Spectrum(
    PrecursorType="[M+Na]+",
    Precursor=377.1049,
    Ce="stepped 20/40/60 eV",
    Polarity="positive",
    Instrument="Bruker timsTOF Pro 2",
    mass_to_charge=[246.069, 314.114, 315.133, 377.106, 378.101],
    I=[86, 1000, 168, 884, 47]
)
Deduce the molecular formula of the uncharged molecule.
C18H18N4O2S
Formula, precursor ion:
C18H18N4NaO2S+
IHD?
12
Functional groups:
amide, benzene ring, pyridine, pyrazole
Write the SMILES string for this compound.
Cc1c(C(=O)Nc2cccc(CS(C)=O)c2)cnn1-c1ccccn1
